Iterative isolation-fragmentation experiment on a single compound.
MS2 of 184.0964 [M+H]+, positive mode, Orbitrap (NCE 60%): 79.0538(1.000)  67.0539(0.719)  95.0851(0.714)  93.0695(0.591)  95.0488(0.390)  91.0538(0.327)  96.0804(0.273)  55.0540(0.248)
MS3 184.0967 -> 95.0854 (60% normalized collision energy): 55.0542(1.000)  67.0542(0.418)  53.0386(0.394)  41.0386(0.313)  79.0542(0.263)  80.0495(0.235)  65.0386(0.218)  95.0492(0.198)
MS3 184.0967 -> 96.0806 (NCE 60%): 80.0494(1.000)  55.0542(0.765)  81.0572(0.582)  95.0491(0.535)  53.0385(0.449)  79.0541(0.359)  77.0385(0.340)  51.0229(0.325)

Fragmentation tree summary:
C9H14NO3+ -(C2H3NO3)-> C7H11+
C9H14NO3+ -(C3H4O3)-> C6H10N+
Formula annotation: C9H13NO3
Structure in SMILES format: O=C1CC2CCC(C(=O)O)CC2N1
